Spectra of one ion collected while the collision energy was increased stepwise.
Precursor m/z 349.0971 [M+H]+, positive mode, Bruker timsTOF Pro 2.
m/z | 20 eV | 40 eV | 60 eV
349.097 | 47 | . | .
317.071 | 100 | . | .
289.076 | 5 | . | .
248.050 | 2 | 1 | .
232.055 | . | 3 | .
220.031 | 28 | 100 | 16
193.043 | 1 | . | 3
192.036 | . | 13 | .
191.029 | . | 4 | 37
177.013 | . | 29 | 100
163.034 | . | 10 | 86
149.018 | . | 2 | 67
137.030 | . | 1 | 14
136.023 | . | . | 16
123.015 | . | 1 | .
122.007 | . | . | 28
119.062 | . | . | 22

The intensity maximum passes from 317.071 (C14H13N4O3S+) at low energy to 177.013 (C8H5N2OS+) at high energy.
Fragments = 317.071 C14H13N4O3S+, 220.031 C10H8N2O2S+, 192.036 C9H8N2OS+, 191.029 C9H7N2OS+, 177.013 C8H5N2OS+, 163.034 C8H7N2S+, 149.018 C7H5N2S+
Formula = C15H16N4O4S
Smiles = COCc1nc(OC)c2c(C)c(C(=O)Nc3conc3C)sc2n1
